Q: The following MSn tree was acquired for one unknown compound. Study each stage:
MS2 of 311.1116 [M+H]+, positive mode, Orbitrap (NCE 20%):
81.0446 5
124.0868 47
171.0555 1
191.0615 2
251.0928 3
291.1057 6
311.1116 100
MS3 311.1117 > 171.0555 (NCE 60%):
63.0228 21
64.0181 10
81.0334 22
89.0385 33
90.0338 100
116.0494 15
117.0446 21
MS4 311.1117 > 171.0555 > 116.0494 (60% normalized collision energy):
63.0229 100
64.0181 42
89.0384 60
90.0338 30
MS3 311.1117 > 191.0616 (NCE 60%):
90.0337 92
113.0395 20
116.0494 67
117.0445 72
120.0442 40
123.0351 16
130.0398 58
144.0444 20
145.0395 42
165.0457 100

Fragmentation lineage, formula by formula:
C14H14F3N4O+ -(C4H6F2N2)-> C10H8FN2O+
1. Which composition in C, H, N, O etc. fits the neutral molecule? C14H13F3N4O
2. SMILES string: O=C(Nc1ccccc1C(F)(F)F)N1CCn2cncc2C1
